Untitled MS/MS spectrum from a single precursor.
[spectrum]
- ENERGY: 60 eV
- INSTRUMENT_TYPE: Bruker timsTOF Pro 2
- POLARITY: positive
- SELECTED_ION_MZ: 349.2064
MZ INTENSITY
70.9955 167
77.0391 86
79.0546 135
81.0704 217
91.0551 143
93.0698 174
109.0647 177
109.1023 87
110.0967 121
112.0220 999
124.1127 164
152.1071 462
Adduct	[M+H]+
Formula	C18H28N4OS
Smiles	Cc1ncc(CN2CCN(C(=O)CC3CC4CCC(C3)N4)CC2)s1
